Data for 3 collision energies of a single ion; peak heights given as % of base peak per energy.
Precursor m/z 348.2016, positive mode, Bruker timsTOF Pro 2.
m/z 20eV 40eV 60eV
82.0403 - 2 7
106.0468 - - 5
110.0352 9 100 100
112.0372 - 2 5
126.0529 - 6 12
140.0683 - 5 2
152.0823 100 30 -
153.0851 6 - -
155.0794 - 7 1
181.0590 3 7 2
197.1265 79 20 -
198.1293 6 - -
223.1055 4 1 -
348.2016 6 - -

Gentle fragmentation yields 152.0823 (C7H10N3O+) as the main ion, while stronger fragmentation makes 110.0352 (C4H4N3O+) the main ion.
ADDUCT	[M+H]+
FRAGMENTS	197.1265 C8H16F3N2+, 152.0823 C7H10N3O+, 126.0529 C4H7F3N+, 110.0352 C4H4N3O+
FORMULA	C15H24F3N5O
SMILES	CC1CN(CC(F)(F)F)CCN(C(=O)Nc2cnn(C(C)C)c2)C1
